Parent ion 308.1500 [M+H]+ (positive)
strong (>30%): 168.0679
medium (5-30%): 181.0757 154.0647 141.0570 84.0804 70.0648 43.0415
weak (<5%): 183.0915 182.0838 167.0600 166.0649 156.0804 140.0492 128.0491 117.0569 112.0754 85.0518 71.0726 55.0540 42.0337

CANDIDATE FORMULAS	C13H22FNO6 (-1.3 ppm), C17H17N5O (-1.9 ppm), C14H23F2NO2S (+3.1 ppm), C11H22ClF4N3 (-3.6 ppm); 11 CHNOPSFCl formulas within 5 ppm
FORMULA	C17H17N5O
FRAGMENTS	84.0804 C5H10N+; 70.0648 C4H8N+; 43.0415 C2H5N+
DIAGNOSTIC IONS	70.0648 = pyrrolinium (proline/pyrrolidine immonium)
GROUPS	amide, benzene ring, pyridine, pyrrolidine
SMILES	O=C(Cn1cc(-c2cnc3ccccc3c2)nn1)N1CCCC1
INSTRUMENT	Orbitrap ID-X
COLLISION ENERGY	NCE 60
